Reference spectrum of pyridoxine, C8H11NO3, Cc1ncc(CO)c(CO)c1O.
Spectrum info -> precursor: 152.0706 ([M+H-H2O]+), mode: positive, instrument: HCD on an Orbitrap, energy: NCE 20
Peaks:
Ion m/z | rel. int.
:-: | :-:
152.071 | 25
134.060 | 100
124.076 | 9
106.065 | 2
96.081 | 4
80.049 | 10
74.060 | 4
73.065 | 3
55.054 | 5
